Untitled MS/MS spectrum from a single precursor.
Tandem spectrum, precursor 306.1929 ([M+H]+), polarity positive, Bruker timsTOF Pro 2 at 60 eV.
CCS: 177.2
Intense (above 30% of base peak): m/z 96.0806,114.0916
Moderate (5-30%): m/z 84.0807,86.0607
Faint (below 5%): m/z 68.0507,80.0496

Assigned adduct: [M+H]+. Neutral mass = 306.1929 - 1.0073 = 305.1856 Da.
Accurate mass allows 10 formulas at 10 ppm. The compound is C15H23N5O2 (+1.5 ppm, 7 rings plus double bonds).
Can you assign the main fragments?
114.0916 C6H12NO+, loss of C9H12N4O
96.0806 C6H10N+, loss of C9H14N4O2
86.0607 C4H8NO+, loss of C11H16N4O
84.0807 C5H10N+, loss of C10H14N4O2; tetrahydropyridinium (piperidine type)
68.0507 C4H6N+, loss of C11H18N4O2
Structural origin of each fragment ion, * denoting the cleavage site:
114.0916 *CN1CCCC(O)C1
96.0806 *CN1CCCC(*)C1
84.0807 *C1CCCN(*)C1
Candidate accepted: c1nccnc1N1CCN(C(=O)CN2CCCC(O)C2)CC1, C15H23N5O2.
